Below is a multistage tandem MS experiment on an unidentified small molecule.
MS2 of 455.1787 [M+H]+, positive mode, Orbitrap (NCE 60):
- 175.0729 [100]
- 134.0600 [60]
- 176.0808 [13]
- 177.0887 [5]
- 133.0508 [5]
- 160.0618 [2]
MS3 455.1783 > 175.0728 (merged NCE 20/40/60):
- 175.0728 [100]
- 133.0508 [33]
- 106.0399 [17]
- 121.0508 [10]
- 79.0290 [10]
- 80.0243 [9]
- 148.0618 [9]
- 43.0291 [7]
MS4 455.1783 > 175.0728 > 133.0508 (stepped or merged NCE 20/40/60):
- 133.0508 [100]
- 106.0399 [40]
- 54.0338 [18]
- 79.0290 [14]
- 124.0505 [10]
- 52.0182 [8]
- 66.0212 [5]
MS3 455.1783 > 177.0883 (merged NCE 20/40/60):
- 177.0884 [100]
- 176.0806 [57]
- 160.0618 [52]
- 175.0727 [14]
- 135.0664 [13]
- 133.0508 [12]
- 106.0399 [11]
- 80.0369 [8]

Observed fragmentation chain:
C20H23N8O5+ -(C13H16N2O5)-> C7H7N6+ -(CH2N2)-> C6H5N4+
C20H23N8O5+ -(C13H14N2O5)-> C7H9N6+
{"formula": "C20H22N8O5", "name": "methotrexate", "smiles": "CN(Cc1cnc2nc(N)nc(N)c2n1)c1ccc(C(=O)NC(CCC(=O)O)C(=O)O)cc1"}
